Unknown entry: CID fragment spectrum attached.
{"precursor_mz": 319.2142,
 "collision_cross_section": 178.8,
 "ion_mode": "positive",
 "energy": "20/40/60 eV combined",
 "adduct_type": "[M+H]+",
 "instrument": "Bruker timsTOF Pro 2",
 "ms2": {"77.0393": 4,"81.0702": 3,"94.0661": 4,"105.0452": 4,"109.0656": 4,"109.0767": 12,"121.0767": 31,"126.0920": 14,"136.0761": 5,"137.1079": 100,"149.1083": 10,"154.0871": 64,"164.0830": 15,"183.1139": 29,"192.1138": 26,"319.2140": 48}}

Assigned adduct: [M+H]+. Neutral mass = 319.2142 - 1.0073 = 318.2069 Da.
Within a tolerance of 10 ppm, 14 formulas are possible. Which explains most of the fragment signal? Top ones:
C14H27FN4O3 +0.6 ppm, 71%
C15H31N2O3P -1.0 ppm, 71%
C10H26N10S +2.1 ppm, 79%
C17H26N4O2 +4.2 ppm, 100%
C14H30N4O2S -6.4 ppm, 71%
Final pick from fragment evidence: C17H26N4O2, at +4.2 ppm, RDBE 7.
Which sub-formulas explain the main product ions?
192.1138 C10H14N3O+, loss of C7H13NO
183.1139 C9H15N2O2+, loss of C8H12N2
164.0830 C8H10N3O+, loss of C9H17NO
154.0871 C8H12NO2+, loss of C9H15N3
137.1079 C8H13N2+, loss of C9H14N2O2
126.0920 C7H12NO+, loss of C10H15N3O
121.0767 C7H9N2+, loss of C10H18N2O2
All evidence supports C17H26N4O2 with the connectivity C1CC2CCC(O)C2N1C(=O)NCc1c(C2CCC2)cnn1C.
FYI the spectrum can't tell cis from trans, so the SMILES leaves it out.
